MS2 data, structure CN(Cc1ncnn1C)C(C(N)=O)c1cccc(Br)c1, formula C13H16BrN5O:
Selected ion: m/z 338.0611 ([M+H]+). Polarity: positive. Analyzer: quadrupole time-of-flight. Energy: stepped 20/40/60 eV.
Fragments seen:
78.0468 3.6 "C6H6+" | 84.0564 2.6 "C3H6N3+" | 96.0561 19.6 "C4H6N3+" | 106.0417 3.0 "C5H4N3+"
133.0528 100.0 | 156.9652 4.1 "C6H6Br+" | 183.9763 21.9 "C7H7BrN+" | 197.9921 67.3 "C8H9BrN+"
211.9711 6.0 "C8H7BrNO+" | 225.9866 2.2 "C9H9BrNO+" | 255.0135 60.9 "C10H12BrN2O+" | 293.0403 56.9 "C12H14BrN4+"
338.0620 24.0 "C13H17BrN5O+"
CCS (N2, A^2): 166.7
